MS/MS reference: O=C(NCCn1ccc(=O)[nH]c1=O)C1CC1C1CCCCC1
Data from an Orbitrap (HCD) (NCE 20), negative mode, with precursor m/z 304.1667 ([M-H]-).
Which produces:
data <- data.frame(Mz = c(41.9980, 111.0195, 261.1607, 304.1666),
  rel = c(100, 30, 22, 77))
